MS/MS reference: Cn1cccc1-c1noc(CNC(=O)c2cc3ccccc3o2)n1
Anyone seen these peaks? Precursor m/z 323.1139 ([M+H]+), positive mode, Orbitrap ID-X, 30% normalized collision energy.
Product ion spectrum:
strong (>30%): 145.0281 [C9H5O2+] 122.0709 [C6H8N3+] 174.0550 [C10H8NO2+]
medium (5-30%): 81.0569 [C5H7N+]
weak (<5%): 202.0497
